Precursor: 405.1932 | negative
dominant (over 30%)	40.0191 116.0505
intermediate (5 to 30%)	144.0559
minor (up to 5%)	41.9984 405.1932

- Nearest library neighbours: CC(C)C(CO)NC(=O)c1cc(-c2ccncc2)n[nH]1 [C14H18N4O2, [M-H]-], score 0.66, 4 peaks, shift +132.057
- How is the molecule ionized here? [M-H]-
- What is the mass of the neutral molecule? 406.2005
- Elemental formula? C23H26N4O3
- For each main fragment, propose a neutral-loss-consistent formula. 116.0505 C8H6N-, 40.0191 C2H2N-
- Notes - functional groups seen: ester; ketone; benzene ring
- Structure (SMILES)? O=C(OCC)C1=C(C)NC2=C(C(=O)CC(C)(C)C2)C1c1cn(-c2ccccc2)nn1
- Which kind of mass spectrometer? Orbitrap ID-X, MSn scans merged into one pseudo-MS2
- Which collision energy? merged NCE 15/20/40/60
